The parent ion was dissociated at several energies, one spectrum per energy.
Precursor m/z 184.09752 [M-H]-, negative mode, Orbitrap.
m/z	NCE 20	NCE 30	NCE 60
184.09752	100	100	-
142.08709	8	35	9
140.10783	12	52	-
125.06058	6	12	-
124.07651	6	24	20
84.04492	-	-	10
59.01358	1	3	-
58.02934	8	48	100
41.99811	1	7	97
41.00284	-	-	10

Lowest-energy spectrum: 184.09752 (C9H14NO3-) on top. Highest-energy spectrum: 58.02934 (C2H4NO-) on top.
FRAGMENTS: 142.08709 C7H12NO2-; 140.10783 C8H14NO-; 125.06058 C7H9O2-; 124.07651 C7H10NO-; 58.02934 C2H4NO-; 41.99811 CNO-; 41.00284 C2HO-
FORMULA: C9H15NO3
SMILES: CC(=O)NC1CCC(C(=O)O)CC1
